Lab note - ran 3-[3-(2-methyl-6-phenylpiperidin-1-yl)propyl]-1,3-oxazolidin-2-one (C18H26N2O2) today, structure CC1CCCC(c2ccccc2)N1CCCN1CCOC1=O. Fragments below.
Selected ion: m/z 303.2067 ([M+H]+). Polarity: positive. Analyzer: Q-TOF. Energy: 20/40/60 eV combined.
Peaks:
91.0544   13 C7H7+; 100.0396   32 C4H6NO2+; 115.0547   15 C9H7+; 117.0704   35 C9H9+; 128.0712   60 C6H10NO2+; 303.2076   100 C18H27N2O2+.
CCS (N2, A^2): 165.2
